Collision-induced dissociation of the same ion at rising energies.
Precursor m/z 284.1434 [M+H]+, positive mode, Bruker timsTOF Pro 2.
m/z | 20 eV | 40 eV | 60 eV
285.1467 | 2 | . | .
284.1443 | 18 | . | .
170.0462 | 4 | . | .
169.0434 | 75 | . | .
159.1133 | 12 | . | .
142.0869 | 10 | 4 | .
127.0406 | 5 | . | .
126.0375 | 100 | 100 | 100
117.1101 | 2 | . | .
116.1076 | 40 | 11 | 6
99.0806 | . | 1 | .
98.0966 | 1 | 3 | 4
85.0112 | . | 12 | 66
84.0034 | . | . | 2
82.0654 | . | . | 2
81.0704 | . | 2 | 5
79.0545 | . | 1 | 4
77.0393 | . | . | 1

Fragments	169.0434 C7H9N2OS+, 159.1133 C7H15N2O2+, 126.0375 C6H8NS+, 116.1076 C6H14NO+
Formula	C13H21N3O2S
Smiles	Cc1nc(C(C)NC(=O)N2CCC(CO)CC2)cs1
Name	4-(hydroxymethyl)-N-[1-(2-methyl-1,3-thiazol-4-yl)ethyl]piperidine-1-carboxamide
